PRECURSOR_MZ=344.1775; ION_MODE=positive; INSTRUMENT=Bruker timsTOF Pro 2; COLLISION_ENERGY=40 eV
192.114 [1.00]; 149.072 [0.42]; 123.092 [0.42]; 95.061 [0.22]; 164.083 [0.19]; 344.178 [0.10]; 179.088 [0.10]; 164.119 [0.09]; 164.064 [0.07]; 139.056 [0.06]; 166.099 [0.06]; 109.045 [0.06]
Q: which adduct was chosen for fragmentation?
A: [M+H]+
Q: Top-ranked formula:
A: C19H22FN3O2
Q: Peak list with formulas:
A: 179.088 C11H12FO+, 139.056 C8H8FO+, 109.045 C7H6F+
Q: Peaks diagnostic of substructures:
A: 109.045 = fluorobenzyl
Q: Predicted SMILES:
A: n1(C)nc(C2CC2)cc1C(=O)NC1CC(c2ccc(OC)c(F)c2)C1
